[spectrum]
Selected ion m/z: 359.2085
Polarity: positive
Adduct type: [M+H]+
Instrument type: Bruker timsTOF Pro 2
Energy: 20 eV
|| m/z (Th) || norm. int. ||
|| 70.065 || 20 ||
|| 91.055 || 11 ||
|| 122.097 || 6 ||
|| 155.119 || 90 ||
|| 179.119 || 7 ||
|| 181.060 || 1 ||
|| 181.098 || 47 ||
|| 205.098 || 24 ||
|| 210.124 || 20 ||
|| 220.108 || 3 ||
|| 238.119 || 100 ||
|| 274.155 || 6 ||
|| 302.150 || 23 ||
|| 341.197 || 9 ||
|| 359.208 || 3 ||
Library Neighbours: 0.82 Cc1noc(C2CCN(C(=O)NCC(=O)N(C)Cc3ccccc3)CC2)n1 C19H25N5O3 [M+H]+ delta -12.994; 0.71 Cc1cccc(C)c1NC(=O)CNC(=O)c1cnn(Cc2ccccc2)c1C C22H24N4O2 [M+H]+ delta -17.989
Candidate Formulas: C14H29F3N4OS (-0.5 ppm), C19H26N4O3 (+2.0 ppm), C15H31FO8 (+2.6 ppm), C18H31ClN2O3 (-3.1 ppm), C14H32FN2O5P (-5.8 ppm); 44 CHNOPSFCl formulas within 10 ppm
Formula: C19H26N4O3
Precursor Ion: C19H27N4O3+
Fragments: 238.119 C11H16N3O3+; 181.098 C9H13N2O2+; 155.119 C8H15N2O+
Smiles: CN(Cc1ccccc1)C(=O)CNC(=O)N1CCCC1C(=O)NC1CC1
Name: N1-{[benzyl(methyl)carbamoyl]methyl}-N2-cyclopropylpyrrolidine-1,2-dicarboxamide
